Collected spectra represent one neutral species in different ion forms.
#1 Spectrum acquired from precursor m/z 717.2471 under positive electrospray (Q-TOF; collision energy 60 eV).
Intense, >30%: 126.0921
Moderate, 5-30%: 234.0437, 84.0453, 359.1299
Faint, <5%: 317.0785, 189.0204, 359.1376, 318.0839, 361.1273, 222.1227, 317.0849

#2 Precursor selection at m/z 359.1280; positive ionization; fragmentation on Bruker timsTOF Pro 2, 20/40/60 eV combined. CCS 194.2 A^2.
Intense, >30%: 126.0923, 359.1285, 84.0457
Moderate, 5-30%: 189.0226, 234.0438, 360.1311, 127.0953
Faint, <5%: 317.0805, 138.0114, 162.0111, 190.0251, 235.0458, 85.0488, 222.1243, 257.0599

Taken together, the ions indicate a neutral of 358.1199 from 717.2471 as [2M+H]+; 358.1207 from 359.1280 as [M+H]+.
What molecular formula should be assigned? C18H19ClN4O2. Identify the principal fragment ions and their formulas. from the [2M+H]+ precursor, 234.0437 C11H9ClN3O+; 126.0921 C7H12NO+; 84.0453 C4H6NO+. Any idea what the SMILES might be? CC(C)N1CC(NC(=O)c2ccnc(-c3ccc(Cl)cc3)n2)CC1=O.
